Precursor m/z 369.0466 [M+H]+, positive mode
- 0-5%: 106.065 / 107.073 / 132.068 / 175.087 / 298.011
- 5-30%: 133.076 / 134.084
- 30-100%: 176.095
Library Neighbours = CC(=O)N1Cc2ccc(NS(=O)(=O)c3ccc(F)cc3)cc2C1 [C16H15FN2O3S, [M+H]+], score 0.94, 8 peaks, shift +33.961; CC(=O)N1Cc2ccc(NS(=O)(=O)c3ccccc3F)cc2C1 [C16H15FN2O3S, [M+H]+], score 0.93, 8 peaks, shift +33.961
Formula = C16H14ClFN2O3S
Fragments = 176.095 C10H12N2O+, 134.084 C8H10N2+, 133.076 C8H9N2+
Rdbe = 10
Groups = amide; aniline nitrogen; sulfonamide; benzene ring; aryl fluoride; aryl chloride
Smiles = CC(=O)N1Cc2ccc(NS(=O)(=O)c3cc(F)cc(Cl)c3)cc2C1
Instrument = Orbitrap ID-X
Collision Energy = 45% (normalized)
